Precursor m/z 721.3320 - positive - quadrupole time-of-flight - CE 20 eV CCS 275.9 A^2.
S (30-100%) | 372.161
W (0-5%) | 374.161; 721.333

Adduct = [2M+Na]+
Formula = C19H27NO3S
